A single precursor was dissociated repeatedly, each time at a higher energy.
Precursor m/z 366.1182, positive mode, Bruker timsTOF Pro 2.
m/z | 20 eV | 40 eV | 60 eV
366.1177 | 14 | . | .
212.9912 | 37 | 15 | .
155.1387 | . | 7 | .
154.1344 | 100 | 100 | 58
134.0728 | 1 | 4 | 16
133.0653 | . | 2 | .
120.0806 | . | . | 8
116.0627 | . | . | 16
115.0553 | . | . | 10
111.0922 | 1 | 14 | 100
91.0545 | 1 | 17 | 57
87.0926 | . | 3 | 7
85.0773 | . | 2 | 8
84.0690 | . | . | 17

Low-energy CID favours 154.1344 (C8H16N3+), whereas high-energy CID favours 111.0922 (C6H11N2+).
1. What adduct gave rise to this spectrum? [M+H]+
2. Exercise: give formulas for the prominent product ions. 212.9912 C9H10BrO+; 154.1344 C8H16N3+; 116.0627 C9H8+; 111.0922 C6H11N2+; 84.0690 C4H8N2+
3. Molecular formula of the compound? C17H24BrN3O
4. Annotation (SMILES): CC(CO)(c1ccc(Br)cc1)N1CCN(CCCC#N)CC1
5. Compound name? 4-{4-[2-(4-bromophenyl)-1-hydroxypropan-2-yl]piperazin-1-yl}butanenitrile
